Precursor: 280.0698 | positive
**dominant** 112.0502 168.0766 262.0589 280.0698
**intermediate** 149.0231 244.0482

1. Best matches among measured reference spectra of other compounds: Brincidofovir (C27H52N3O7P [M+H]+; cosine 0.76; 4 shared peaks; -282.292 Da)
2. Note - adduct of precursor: [M+H]+
3. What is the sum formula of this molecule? C8H14N3O6P
4. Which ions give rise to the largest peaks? 262.0589 C8H13N3O5P+, 244.0482 C8H11N3O4P+, 168.0766 C7H10N3O2+, 112.0502 C4H6N3O+
5. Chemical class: Organoheterocyclic compounds > Diazines > Pyrimidines and pyrimidine derivatives
6. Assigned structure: Nc1ccn(CC(CO)OCP(=O)(O)O)c(=O)n1
7. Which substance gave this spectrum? Cidofovir
8. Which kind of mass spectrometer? Orbitrap ID-X
9. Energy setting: 20% (normalized)
